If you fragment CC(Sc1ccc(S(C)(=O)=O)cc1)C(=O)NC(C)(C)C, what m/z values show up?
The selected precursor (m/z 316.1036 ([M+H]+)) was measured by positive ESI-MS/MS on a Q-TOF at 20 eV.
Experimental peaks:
Tall [> 30 %] at m/z 215.0199 [C9H11O2S2+] / 260.0413 [C10H14NO3S2+].
Medium [5–30 %] at m/z 243.0155 [C10H11O3S2+].
Short [≤ 5 %] at m/z 316.1036 [C14H22NO3S2+].
Ion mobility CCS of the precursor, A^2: 187.8
